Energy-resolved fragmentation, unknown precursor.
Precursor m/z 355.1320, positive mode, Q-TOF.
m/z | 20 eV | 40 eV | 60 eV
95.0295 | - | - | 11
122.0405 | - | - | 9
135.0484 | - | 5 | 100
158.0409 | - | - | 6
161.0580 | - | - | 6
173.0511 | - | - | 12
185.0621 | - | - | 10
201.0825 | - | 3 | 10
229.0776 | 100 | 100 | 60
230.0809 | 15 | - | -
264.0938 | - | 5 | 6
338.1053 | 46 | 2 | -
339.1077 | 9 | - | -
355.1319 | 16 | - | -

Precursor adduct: [M+H]+
Which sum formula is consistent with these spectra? C17H15FN6O2
Compound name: 5-[1-(2-fluorophenyl)-1H,4H,5H,6H-cyclopenta[c]pyrazole-3-amido]-1H-pyrazole-3-carboxamide
What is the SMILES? NC(=O)c1cc(NC(=O)c2nn(-c3ccccc3F)c3c2CCC3)[nH]n1
